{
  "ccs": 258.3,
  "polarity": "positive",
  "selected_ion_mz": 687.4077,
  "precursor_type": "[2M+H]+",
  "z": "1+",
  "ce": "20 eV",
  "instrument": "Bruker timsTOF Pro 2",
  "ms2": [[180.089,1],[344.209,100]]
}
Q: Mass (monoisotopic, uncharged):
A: 343.2008
Q: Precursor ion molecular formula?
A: C36H51N10O4+
Q: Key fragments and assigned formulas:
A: 344.209 C18H26N5O2+
Q: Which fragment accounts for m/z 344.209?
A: C18H26N5O2+
Q: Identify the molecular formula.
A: C18H25N5O2
Q: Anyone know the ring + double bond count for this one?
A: 9
Q: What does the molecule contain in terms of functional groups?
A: amide
Q: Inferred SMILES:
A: O=C(NCCc1nnc2c(=O)[nH]ccn12)C1CCC2CCCCC2C1
